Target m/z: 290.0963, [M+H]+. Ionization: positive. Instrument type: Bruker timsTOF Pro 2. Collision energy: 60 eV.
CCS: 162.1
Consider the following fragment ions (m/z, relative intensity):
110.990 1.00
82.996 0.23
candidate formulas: C9H18F3N3S2 (-1.4 ppm), C14H15N3O2S (+1.8 ppm), C12H20NO3PS (-3.9 ppm), C11H19N3O2S2 (-9.8 ppm); 40 CHNOPSFCl formulas within 10 ppm
formula: C14H15N3O2S
rdbe: 9
smiles: O=C(c1ccsc1)N1CCCC1c1noc(C2CC2)n1
